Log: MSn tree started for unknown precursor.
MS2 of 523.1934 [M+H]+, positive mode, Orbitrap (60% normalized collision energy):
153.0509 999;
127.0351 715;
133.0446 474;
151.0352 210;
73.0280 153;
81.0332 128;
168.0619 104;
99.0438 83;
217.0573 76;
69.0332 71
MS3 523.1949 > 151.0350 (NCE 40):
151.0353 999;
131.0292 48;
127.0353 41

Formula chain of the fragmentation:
C23H29F2N6O4S+ -(C14H24N6O4S)-> C9H5F2+
FORMULA	C23H28F2N6O4S
CLASS	Organoheterocyclic compounds / Triazolopyrimidines
SMILES	CCCSc1nc(NC2CC2c2ccc(F)c(F)c2)c2nnn(C3CC(OCCO)C(O)C3O)c2n1
NAME	Ticagrelor
